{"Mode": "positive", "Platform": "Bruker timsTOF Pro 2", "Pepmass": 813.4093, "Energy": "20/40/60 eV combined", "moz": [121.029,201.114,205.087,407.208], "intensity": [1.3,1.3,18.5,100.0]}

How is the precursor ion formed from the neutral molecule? [2M+H]+. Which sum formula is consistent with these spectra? C23H26N4O3. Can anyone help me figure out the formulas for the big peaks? 407.208 C23H27N4O3+; 205.087 C12H13O3+. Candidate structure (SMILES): O=C(c1cccc(OCC2CCCO2)c1)N1CCC(c2nnc3ccccn23)CC1. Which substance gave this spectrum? 1-{3-[(oxolan-2-yl)methoxy]benzoyl}-4-{[1,2,4]triazolo[4,3-a]pyridin-3-yl}piperidine.
